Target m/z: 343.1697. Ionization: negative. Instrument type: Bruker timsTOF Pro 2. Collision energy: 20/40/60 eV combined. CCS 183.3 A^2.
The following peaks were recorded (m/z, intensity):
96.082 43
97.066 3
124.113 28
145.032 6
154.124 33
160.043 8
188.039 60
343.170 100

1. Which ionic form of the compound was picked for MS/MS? [M-H]-
2. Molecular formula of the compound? C16H28N2O4S
3. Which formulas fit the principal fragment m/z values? 188.039 C7H10NO3S-; 160.043 C6H10NO2S-; 154.124 C9H16NO-; 145.032 C6H9O2S-; 124.113 C8H14N-; 97.066 C6H9O-; 96.082 C6H10N-
4. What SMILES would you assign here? O=C(NCC1CCS(=O)(=O)CC1)N1CCOCC(C2CCC2)C1
